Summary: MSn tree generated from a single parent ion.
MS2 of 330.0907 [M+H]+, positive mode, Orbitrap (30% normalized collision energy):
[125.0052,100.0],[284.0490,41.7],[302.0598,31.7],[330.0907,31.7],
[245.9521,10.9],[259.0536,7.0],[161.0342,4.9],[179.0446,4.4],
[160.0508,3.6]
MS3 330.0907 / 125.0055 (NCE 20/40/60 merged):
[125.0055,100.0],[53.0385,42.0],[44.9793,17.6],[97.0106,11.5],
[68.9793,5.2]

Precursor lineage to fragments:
C16H16N3O3S+, minus C10H11N3O2 gives C6H5OS+
1. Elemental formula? C16H15N3O3S
2. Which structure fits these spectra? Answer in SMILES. CCOC(=O)c1cnn2ccc(NC(=O)c3cc(C)cs3)cc12
